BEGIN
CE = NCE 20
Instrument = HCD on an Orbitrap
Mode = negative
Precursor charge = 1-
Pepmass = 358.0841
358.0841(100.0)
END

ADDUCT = [M-H]-
NEUTRAL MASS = 359.0915
CANDIDATE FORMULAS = C13H19ClN5O3P (-0.1 ppm), C13H13N9O2S (+0.2 ppm), C15H16F3N3O2S (-0.4 ppm), C10H14FN9O3S (-2.9 ppm), C13H23Cl2NO6 (+3.2 ppm); 56 CHNOPSFCl formulas within 5 ppm
FORMULA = C15H16F3N3O2S
PRECURSOR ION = C15H15F3N3O2S-
SMILES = O=S(=O)(Nc1cnn2c1CCCC2)c1ccc(CC(F)(F)F)cc1
